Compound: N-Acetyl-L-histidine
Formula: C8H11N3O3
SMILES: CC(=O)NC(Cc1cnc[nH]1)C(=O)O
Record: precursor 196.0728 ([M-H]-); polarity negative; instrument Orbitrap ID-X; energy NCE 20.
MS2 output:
110.072 1000 <C5H8N3->; 154.062 803 <C6H8N3O2->; 196.072 591 <C8H10N3O3->; 59.013 128 <C2H3O2->; 134.072 123 <C7H8N3->; 152.083 76 <C7H10N3O->; 132.056 45 <C7H6N3->; 178.062 28 <C8H8N3O2->; 137.035 26 <C6H5N2O2->; 98.024 22 <C4H4NO2->; 93.045 21 <C5H5N2->
